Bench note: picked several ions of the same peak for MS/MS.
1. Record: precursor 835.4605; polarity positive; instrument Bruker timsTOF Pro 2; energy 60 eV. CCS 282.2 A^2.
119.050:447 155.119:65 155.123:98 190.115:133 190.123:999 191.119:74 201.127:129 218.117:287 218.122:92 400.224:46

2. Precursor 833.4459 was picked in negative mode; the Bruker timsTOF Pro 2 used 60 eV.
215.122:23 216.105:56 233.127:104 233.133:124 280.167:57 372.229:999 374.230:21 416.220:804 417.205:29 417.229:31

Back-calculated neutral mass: 417.2266 from 835.4605 as [2M+H]+; 417.2266 from 833.4459 as [2M-H]-.
Predicted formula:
C22H31N3O5
Major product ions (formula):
from the [2M-H]- precursor, 416.220 C22H30N3O5-, 372.229 C21H30N3O3-, 280.167 C14H22N3O3-, 216.105 C13H14NO2-
Output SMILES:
Cc1ccc(C(=O)NC(C(=O)NC2CCN(C(C(=O)O)C(C)C)C2=O)C(C)C)cc1
Compound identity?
3-methyl-2-(3-{3-methyl-2-[(4-methylphenyl)formamido]butanamido}-2-oxopyrrolidin-1-yl)butanoic acid
